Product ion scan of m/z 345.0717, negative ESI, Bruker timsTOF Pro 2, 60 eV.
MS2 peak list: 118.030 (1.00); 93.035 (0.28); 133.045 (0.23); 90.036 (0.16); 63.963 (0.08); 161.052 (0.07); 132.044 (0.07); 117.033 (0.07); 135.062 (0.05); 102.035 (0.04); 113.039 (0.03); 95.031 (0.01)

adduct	[M-H]-
formula	C17H15FN2O3S
smiles	c1(CS(=O)(=O)NC2CC2c2ccc(F)cc2)noc2ccccc12
name	1-(1,2-benzoxazol-3-yl)-N-[(1R,2S)-2-(4-fluorophenyl)cyclopropyl]methanesulfonamide
